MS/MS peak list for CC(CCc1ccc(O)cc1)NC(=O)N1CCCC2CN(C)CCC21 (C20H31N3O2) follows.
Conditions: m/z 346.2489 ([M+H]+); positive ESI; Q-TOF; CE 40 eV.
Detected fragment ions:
# BIG PEAKS
110.0972 [C7H12N+] 155.1553 [C9H19N2+] 181.1346 [C10H17N2O+]
# MID-SIZE PEAKS
70.0657 [C4H8N+] 84.0812 [C5H10N+] 95.0859 [C7H11+] 96.0823 [C6H10N+] 107.0497 [C7H7O+] 112.1127 [C7H14N+] 124.0765 [C7H10NO+] 124.1127 [C8H14N+] 127.0873 [C6H11N2O+] 136.1130 [C9H14N+] 138.1285 [C9H16N+] 153.1394 [C9H17N2+] 163.1238 [C10H15N2+]
Ion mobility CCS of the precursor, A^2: 181.2
